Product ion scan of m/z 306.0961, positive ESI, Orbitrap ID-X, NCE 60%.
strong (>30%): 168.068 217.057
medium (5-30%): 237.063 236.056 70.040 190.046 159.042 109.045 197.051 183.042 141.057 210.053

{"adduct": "[M+H]+", "formula": "C14H10F3N5", "fragments": "237.063 C12H8F3N2+, 236.056 C12H7F3N2+, 217.057 C12H7F2N2+, 210.053 C11H7F3N+, 197.051 C12H6FN2+, 190.046 C11H6F2N+, 109.045 C7H6F+, 70.040 C2H4N3+", "smiles": "N(=Cc1cccn1-c1cccc(C(F)(F)F)c1)n1cnnc1"}
